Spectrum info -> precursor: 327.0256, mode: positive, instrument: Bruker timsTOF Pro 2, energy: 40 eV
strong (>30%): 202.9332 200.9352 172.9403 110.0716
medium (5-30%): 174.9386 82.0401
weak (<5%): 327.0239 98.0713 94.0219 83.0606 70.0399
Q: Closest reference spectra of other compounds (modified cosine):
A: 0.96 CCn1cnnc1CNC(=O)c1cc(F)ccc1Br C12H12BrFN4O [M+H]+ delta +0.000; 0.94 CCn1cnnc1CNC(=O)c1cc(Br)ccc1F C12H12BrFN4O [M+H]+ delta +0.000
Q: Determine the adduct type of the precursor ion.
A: [M+H]+
Q: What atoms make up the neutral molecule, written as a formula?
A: C12H12BrFN4O
Q: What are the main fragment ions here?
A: 200.9352 C7H3BrFO+, 172.9403 C6H3BrF+, 110.0716 C5H8N3+, 98.0713 C4H8N3+, 82.0401 C3H4N3+
Q: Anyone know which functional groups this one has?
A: amide, benzene ring, aryl fluoride, aryl bromide
Q: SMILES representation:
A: CCn1cnnc1CNC(=O)c1cc(F)cc(Br)c1
